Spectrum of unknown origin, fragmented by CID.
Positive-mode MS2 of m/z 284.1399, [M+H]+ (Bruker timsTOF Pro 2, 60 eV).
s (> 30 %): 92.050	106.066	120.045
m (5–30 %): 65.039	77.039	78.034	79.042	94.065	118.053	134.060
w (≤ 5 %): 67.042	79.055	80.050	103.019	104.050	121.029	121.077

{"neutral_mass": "283.1321", "fragments": "134.060 C8H8NO+; 120.045 C7H6NO+; 118.053 C7H6N2+; 106.066 C7H8N+; 94.065 C6H8N+; 92.050 C6H6N+; 78.034 C5H4N+; 77.039 C6H5+", "diagnostic_ions": "77.039 = phenyl", "formula": "C16H17N3O2", "smiles": "n1cccc(CCC(=O)Nc2ccc(C(=O)NC)cc2)c1"}
